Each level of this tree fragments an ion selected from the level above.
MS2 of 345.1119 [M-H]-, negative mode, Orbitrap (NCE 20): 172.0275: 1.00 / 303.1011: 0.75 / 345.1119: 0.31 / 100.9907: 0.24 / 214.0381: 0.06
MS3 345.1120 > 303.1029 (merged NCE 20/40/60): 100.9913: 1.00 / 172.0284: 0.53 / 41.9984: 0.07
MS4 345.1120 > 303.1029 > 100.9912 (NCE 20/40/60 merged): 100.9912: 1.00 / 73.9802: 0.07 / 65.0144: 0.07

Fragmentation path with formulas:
C17H18ClN4O2- -(C2H2O)-> C15H16ClN4O- -(C12H14N2O)-> C3H2ClN2-
- Write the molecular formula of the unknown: C17H19ClN4O2
- Structure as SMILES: CC(=O)N1CCC(NC(=O)CCn2cc(Cl)cn2)c2ccccc21
